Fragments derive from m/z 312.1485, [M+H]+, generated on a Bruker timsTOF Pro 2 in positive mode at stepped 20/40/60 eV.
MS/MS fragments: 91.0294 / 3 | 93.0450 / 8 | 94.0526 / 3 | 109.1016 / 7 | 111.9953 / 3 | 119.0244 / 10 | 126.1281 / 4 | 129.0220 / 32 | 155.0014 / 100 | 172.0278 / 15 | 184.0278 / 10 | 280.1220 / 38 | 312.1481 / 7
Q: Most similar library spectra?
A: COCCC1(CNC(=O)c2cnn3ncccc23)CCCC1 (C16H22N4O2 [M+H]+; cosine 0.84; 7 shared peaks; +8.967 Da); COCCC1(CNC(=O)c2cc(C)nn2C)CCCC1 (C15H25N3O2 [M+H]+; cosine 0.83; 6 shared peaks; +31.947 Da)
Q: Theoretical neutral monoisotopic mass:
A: 311.1401
Q: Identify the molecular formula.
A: C15H22ClN3O2
Q: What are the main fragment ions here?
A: 280.1220 C14H19ClN3O+, 155.0014 C6H4ClN2O+, 129.0220 C5H6ClN2+
Q: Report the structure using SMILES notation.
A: COC1CCC(CCNC(=O)Nc2cncc(Cl)c2)CC1
